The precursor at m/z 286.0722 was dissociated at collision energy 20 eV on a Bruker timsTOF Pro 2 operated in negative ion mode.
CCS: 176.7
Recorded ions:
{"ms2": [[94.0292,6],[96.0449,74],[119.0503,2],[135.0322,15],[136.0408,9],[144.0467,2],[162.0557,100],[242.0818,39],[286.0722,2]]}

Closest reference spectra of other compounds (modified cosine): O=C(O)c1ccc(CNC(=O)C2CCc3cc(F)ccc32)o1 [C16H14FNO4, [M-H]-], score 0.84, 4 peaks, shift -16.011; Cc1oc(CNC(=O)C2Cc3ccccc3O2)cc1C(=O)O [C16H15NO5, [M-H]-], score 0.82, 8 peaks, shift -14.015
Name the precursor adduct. [M-H]-
Monoisotopic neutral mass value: 287.0794
Formula: C15H13NO5
Sum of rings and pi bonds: 10
What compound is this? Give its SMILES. O=C(O)c1ccc(CNC(=O)C2Cc3ccccc3O2)o1
